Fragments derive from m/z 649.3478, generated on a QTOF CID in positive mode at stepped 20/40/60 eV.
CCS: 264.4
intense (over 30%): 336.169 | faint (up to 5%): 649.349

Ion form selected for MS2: [2M+Na]+. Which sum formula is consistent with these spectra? C18H23N3O2. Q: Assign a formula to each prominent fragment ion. 336.169 C18H23N3NaO2+.
